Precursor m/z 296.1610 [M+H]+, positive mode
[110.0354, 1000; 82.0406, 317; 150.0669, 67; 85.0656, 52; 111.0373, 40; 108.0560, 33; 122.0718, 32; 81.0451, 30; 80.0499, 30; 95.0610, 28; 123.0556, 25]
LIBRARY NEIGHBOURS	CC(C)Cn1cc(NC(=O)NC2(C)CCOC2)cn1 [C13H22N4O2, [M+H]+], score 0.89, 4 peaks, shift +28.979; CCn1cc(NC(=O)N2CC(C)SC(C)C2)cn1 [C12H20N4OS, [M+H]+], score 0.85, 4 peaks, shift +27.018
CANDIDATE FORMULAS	C14H21N3O4 (+1.8 ppm), C11H22FN3O5 (-2.1 ppm), C14H21F4NO (-7.5 ppm); 19 CHNOPSFCl formulas within 10 ppm
FORMULA	C14H21N3O4
PRECURSOR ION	C14H22N3O4+
FRAGMENTS	150.0669 C7H8N3O+; 110.0354 C4H4N3O+; 82.0406 C3H4N3+
RDBE	6
SMILES	COC1(CC(=O)Nc2cnn(C(C)(C)C(=O)O)c2)CCC1
NAME	2-{4-[2-(1-methoxycyclobutyl)acetamido]-1H-pyrazol-1-yl}-2-methylpropanoic acid
INSTRUMENT	Bruker timsTOF Pro 2
COLLISION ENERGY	60 eV
CCS	175.4
